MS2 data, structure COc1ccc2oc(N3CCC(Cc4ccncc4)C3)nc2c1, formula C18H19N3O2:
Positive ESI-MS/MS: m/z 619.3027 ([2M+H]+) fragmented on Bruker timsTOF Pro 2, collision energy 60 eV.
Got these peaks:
123.0440 -- 28
146.0977 -- 55 = C10H12N+
177.0661 -- 80 = C9H9N2O2+
217.0976 -- 69 = C12H13N2O2+
310.1558 -- 1000 = C18H20N3O2+
